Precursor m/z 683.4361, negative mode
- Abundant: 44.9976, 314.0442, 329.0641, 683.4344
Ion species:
[M+HCOO]-
Formula:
C36H62O9
Annotated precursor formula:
C37H63O11-
What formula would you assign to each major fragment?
44.9976 CHO2-
Chemical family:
Lipids and lipid-like molecules > Steroids and steroid derivatives
What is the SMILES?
C(CC(O)C(C)(C)O)C(C)C1CCC2(C)C3CC=C4C(CCC(OC5OC(CO)C(O)C(O)C5O)C4(C)C)C3(C)C(O)CC12C
Compound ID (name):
Mogroside I E1
Instrument:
Orbitrap ID-X
CE:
NCE 20/30/60 merged
